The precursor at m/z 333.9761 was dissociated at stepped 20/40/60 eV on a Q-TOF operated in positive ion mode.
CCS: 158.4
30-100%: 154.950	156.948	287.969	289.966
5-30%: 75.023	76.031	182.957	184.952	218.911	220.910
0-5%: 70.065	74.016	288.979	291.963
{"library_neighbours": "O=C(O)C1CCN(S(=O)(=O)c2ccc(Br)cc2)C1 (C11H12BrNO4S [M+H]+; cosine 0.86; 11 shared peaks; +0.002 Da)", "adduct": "[M+H]+", "formula": "C11H12BrNO4S", "neutral_losses": "CH2O2 (formic acid (or H2O + CO)) to 287.969", "groups": "carboxylic acid; sulfonamide; benzene ring; pyrrolidine; aryl bromide", "smiles": "O=C(O)C1CCCN1S(=O)(=O)c1ccc(Br)cc1"}
